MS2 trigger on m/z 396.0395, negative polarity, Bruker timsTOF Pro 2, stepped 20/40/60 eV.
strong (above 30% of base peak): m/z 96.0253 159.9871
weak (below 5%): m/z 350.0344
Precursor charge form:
[M+HCOO]-
Anyone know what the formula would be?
C11H9F4N5O2S
Detected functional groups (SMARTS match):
sulfonamide, pyridine, trifluoromethyl, aryl fluoride
What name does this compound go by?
3-fluoro-5-{[3-(trifluoromethyl)-5H,6H,7H,8H-[1,2,4]triazolo[4,3-a]pyrazin-7-yl]sulfonyl}pyridine
2D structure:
O=S(=O)(c1cncc(F)c1)N1CCn2c(nnc2C(F)(F)F)C1
